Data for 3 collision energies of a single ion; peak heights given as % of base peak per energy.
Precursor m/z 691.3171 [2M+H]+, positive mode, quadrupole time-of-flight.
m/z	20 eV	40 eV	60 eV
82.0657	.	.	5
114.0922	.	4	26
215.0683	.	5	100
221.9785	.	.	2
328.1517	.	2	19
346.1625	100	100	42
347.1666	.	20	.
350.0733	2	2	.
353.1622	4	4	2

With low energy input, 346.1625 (C17H23F3NO3+) is the prominent product ion; with high energy input, 215.0683 (C11H10F3O+) is.
Which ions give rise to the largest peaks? 346.1625 C17H23F3NO3+; 328.1517 C17H21F3NO2+; 215.0683 C11H10F3O+; 114.0922 C6H12NO+. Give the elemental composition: C17H22F3NO3. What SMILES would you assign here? c1cc(C(=O)N2CC(OC)CC2CO)ccc1C(C)(C)C(F)(F)F. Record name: [(2S,4S)-4-methoxy-1-[4-(1,1,1-trifluoro-2-methylpropan-2-yl)benzoyl]pyrrolidin-2-yl]methanol.
